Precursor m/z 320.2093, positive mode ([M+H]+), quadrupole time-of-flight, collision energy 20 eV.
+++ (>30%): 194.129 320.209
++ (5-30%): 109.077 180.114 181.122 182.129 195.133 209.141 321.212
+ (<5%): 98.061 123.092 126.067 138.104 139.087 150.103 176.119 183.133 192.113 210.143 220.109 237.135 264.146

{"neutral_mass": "319.2008", "fragments": "194.129 C10H16N3O+; 182.129 C9H16N3O+; 109.077 C6H9N2+", "formula": "C16H25N5O2", "rdbe": "7", "groups": "tertiary amine; morpholine; pyrazole", "smiles": "CCn1cc(C2CN(Cc3nc(C(C)(C)C)no3)CCO2)cn1"}
